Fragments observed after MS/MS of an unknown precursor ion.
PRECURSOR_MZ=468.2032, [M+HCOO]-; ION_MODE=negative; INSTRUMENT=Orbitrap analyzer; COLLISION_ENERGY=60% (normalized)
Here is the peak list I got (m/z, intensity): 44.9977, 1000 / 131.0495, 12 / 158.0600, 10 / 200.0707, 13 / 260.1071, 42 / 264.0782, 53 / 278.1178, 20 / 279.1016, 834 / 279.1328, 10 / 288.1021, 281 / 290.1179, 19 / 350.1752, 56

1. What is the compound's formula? C25H29NO5
2. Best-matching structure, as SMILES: COCCCNC(=O)C(C)Oc1cc(C)cc2oc(=O)c(Cc3ccccc3)c(C)c12
